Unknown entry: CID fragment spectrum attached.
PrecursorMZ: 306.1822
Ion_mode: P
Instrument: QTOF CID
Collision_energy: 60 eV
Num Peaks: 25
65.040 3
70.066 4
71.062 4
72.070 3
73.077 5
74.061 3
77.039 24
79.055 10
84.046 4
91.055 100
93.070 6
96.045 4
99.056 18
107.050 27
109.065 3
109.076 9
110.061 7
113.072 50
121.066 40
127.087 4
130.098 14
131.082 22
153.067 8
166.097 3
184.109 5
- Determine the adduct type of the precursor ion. [M+H]+
- Note: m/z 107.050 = C7H7O+
- Which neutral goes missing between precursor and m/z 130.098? C11H12O2
- Diagnostic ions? 77.039 = phenyl
- What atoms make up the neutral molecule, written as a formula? C16H23N3O3
- IHD? 7
- Tentative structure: CCC(Oc1ccccc1C)C(=O)N1CC(NC(=O)NC)C1
